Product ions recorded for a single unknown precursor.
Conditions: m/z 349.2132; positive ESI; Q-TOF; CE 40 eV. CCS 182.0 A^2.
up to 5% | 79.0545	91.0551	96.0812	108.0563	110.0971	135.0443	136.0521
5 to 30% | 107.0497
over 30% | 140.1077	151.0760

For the [M+H]+ case the neutral comes to 349.2132 - 1.0073 = 348.2059 Da.
Mass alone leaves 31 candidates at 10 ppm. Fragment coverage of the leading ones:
C12H28N8O2S +0.9 ppm, 98%
C19H28N2O4 +2.9 ppm, 97%
C13H29N6O3P +5.9 ppm, 99%
C12H25FN8O3 +7.3 ppm, 98%
C15H30FN4O2P -9.0 ppm, 99%
Parsimony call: C19H28N2O4 (+2.9 ppm, RDBE 7) beats C13H29N6O3P, which covers the fragments equally but needs more heteroatom kinds.
What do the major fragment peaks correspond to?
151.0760 C9H11O2+, loss of C10H18N2O2
140.1077 C8H14NO+, loss of C11H15NO3
108.0563 C7H8O+, loss of C12H21N2O3
107.0497 C7H7O+, loss of C12H22N2O3; hydroxybenzyl
Annotated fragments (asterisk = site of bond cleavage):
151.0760 *Cc1ccc(OC)c(OC)c1
140.1077 *C(C)N1CC(O)(C2CC2)C1
We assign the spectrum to 2-(3-cyclopropyl-3-hydroxyazetidin-1-yl)-N-[(3,4-dimethoxyphenyl)methyl]-N-methylpropanamide, formula C19H28N2O4, SMILES COc1ccc(CN(C)C(=O)C(C)N2CC(O)(C3CC3)C2)cc1OC.
